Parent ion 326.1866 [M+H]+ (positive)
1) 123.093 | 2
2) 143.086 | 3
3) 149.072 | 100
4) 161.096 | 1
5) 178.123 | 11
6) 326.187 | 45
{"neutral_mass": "325.1790", "formula": "C19H23N3O2", "smiles": "Cc1ccc(NC(=O)NCC2(c3ccccc3)CC(O)C2)c(C)n1", "instrument": "Bruker timsTOF Pro 2", "collision_energy": "20 eV", "ccs": "183.4"}
